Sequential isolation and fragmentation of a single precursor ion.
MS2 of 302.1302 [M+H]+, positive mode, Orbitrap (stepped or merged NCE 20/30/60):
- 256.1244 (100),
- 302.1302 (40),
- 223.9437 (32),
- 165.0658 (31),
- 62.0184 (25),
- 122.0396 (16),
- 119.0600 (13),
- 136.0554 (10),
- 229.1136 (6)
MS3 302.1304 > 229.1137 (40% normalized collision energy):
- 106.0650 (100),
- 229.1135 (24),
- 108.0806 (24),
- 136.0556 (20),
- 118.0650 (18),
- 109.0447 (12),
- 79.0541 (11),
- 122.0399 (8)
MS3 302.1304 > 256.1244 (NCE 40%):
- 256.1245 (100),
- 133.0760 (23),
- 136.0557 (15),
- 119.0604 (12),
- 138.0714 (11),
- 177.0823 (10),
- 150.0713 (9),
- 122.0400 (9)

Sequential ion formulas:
C16H17FN3O2+ -(CH2O2)-> C15H15FN3+
State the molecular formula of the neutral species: C16H16FN3O2. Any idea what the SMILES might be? O=C(O)c1cccc(N2CCN(c3ccc(F)cc3)CC2)n1.
